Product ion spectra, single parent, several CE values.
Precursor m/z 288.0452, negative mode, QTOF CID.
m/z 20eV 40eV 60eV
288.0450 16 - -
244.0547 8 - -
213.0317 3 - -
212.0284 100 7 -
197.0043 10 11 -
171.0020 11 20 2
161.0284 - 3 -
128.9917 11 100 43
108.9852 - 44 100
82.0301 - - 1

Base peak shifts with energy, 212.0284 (C10H8ClFNO-) first, then 108.9852 (C6H2Cl-) at the top of the ramp.
Question: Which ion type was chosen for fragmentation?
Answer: [M-H]-
Question: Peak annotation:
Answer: 212.0284 C10H8ClFNO-, 128.9917 C6H3ClF-, 108.9852 C6H2Cl-
Question: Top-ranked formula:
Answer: C12H13ClFNO4
Question: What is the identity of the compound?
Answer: 2-[(4-chloro-3-fluorophenyl)formamido]-3-methoxy-2-methylpropanoic acid
Question: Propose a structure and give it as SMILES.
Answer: O=C(O)C(C)(COC)NC(=O)c1ccc(Cl)c(F)c1
